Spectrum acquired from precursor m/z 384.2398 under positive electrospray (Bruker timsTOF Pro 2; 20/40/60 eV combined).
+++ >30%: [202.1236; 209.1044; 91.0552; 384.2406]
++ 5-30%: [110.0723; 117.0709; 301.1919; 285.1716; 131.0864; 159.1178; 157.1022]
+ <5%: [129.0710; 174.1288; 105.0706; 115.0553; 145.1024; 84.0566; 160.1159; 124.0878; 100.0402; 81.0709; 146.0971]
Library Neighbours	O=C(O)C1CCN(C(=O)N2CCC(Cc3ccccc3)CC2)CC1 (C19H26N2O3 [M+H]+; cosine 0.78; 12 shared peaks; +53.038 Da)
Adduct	[M+H]+
Candidate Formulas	C21H29N5O2 (+1.0 ppm), C15H31F2N5O4 (-4.9 ppm), C15H34ClN5O4 (+6.8 ppm); 34 CHNOPSFCl formulas within 10 ppm
Formula	C21H29N5O2
Precursor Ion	C21H30N5O2+
Fragments	301.1919 C18H25N2O2+; 209.1044 C9H13N4O2+; 202.1236 C13H16NO+; 159.1178 C12H15+; 131.0864 C10H11+; 117.0709 C9H9+; 110.0723 C5H8N3+; 91.0552 C7H7+
Diagnostic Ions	91.0552 = benzyl/tropylium
Smiles	COC1CC(c2nncn2C)N(C(=O)N2CCC(Cc3ccccc3)CC2)C1
